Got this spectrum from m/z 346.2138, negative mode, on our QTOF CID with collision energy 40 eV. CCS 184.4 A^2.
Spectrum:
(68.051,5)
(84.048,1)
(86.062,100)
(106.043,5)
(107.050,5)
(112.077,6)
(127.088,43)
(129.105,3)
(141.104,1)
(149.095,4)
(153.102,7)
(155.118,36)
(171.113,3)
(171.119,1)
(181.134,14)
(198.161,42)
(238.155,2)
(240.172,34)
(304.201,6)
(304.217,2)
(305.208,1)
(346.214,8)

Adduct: [M-H]-
Formula: C19H29N3O3
Smiles: CC(=O)N1CCN(CCNC(=O)C(C)(C)Cc2ccc(O)cc2)CC1
